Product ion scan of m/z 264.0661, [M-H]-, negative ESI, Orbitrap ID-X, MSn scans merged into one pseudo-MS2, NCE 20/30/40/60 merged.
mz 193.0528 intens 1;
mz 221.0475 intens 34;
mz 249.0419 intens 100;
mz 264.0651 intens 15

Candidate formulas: C8H12F5NO3 (-1.4 ppm), C16H11NO3 (-1.9 ppm), C7H13FN5O3P (-2.4 ppm), C11H20ClNS2 (+3.0 ppm), C9H17ClN3O2P (-5.0 ppm); 13 CHNOPSFCl formulas within 5 ppm
Provide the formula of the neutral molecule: C16H11NO3
Ion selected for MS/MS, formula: C16H10NO3-
Identify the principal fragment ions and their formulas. 249.0419 C15H7NO3-, 221.0475 C14H7NO2-
Identify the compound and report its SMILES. COc1cc2c3c(cc4ccccc4c3c1O)NC2=O
Which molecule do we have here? Piperolactam A
Where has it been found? Piper longum, Houttuynia cordata, Piper sanctum and others
